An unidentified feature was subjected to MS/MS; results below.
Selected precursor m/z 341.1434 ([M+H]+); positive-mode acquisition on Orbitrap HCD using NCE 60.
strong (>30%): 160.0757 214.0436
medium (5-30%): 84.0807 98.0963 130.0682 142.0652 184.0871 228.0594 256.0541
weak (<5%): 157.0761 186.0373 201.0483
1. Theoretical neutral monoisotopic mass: 340.1358
2. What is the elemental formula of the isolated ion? C18H21N4OS+
3. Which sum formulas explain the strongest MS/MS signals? 256.0541 C13H10N3OS+; 228.0594 C12H10N3S+; 214.0436 C11H8N3S+; 184.0871 C11H10N3+; 84.0807 C5H10N+
4. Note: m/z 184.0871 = C11H10N3+
5. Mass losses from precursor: C5H11N (piperidine) to 256.0541
6. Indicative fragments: 84.0807 = tetrahydropyridinium (piperidine type)
7. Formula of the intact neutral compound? C18H20N4OS
8. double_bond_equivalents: 11
9. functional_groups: amide; thioether; benzene ring; pyridine; piperidine
10. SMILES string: Cc1cc2nnc(SCC(=O)N3CCCCC3)n2c2ccccc12
